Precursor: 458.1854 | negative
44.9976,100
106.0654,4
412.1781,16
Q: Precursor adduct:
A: [M+HCOO]-
Q: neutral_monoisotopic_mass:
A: 413.1870
Q: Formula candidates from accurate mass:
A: C23H28ClN3O2 (+0.5 ppm), C16H28ClN9S (-1.2 ppm), C18H29Cl2N7 (+2.5 ppm); 46 CHNOPSFCl formulas within 5 ppm
Q: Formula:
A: C23H28ClN3O2
Q: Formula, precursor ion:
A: C24H29ClN3O4-
Q: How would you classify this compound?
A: Benzene and substituted derivatives / Benzoyl derivatives
Q: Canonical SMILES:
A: CN(CCCNC(=O)C1CCCN(C(=O)c2cccc(Cl)c2)C1)c1ccccc1
Q: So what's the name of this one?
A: 1-(3-chlorobenzoyl)-N-{3-[methyl(phenyl)amino]propyl}piperidine-3-carboxamide
Q: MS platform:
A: Orbitrap ID-X
Q: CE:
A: merged NCE 15/20/60
